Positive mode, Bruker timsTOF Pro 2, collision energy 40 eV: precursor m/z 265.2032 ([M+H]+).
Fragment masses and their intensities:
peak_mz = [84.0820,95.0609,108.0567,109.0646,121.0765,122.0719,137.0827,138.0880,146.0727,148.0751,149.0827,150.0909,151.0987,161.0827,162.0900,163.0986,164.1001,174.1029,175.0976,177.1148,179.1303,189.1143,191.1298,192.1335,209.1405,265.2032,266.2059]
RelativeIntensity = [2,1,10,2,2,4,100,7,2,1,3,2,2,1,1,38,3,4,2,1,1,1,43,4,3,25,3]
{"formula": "C14H24N4O", "smiles": "Nc1nc(C)cc(N2CCC(OCC(C)C)CC2)n1"}
